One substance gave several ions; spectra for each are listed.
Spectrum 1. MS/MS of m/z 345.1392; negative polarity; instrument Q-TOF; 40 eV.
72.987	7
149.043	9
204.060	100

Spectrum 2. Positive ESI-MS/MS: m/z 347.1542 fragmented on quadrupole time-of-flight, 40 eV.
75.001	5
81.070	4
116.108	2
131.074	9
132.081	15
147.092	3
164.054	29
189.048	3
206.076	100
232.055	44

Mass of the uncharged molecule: 346.1465 from 345.1392 as [M-H]-; 346.1469 from 347.1542 as [M+H]+.
{"formula": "C17H22N4O2S", "fragments": "from the [M+H]+ precursor, 232.055 C11H10N3OS+, 206.076 C10H12N3S+, 189.048 C10H9N2S+, 81.070 C6H9+", "smiles": "Cc1cc(C)cc(-c2nnc(NC(=O)NCC3CCC(O)C3)s2)c1", "name": "3-[5-(3,5-dimethylphenyl)-1,3,4-thiadiazol-2-yl]-1-[(3-hydroxycyclopentyl)methyl]urea"}
